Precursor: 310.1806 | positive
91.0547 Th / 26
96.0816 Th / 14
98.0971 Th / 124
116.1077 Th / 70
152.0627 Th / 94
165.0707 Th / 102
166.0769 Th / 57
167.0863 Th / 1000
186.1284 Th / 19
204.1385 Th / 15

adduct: [M+H]+
formula: C20H23NO2
diagnostic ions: 91.0547 = benzyl/tropylium
smiles: O=C(C(c1ccccc1)c1ccccc1)N1CCCC(O)CC1
instrument: Bruker timsTOF Pro 2
collision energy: 40 eV
ccs: 173.1
